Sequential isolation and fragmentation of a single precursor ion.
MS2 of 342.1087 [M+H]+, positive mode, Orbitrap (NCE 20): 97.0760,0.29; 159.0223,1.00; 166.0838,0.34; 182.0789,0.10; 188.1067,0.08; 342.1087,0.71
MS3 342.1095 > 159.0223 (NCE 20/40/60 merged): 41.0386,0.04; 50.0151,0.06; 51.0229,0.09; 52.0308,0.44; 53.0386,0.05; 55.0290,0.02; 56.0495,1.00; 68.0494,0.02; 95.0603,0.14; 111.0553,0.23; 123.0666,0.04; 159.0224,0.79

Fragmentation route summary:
C12H19F3N3O3S+ -(C7H12F3NO)-> C5H7N2O2S+
Q: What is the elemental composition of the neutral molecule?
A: C12H18F3N3O3S
Q: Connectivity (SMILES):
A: Cc1c(S(=O)(=O)N2CCCC(O)(C(F)(F)F)CC2)cnn1C
